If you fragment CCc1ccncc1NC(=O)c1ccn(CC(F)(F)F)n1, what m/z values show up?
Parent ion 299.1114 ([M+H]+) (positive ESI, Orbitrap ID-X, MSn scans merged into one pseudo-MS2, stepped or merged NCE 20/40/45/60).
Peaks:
# major, over 30%
79.0416 131.0415 [C5H5F2N2+] 134.0474 [C7H6N2O+] 149.0710 [C8H9N2O+] 151.0477 [C5H6F3N2+] 299.1118 [C13H14F3N4O+]
# moderate, 5 to 30%
52.0307 54.0338 81.0447 [C4H5N2+] 105.0447 [C6H5N2+] 106.0526 [C6H6N2+] 121.0760 [C7H9N2+] 177.0271 [C6H4F3N2O+] 195.0377
# minor, up to 5%
53.0260 67.0290 [C3H3N2+] 96.0443 104.0306 108.0318 [C5H4N2O+] 121.0397 [C6H5N2O+]
